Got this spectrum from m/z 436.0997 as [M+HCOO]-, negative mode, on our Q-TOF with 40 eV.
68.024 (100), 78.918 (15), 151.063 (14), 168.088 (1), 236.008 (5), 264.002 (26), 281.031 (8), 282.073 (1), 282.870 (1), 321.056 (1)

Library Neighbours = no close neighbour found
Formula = C17H22BrN5O
Groups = urea; benzene ring; aryl bromide
Smiles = CC(Cn1cncn1)NC(=O)NC1CCCCc2cc(Br)ccc21
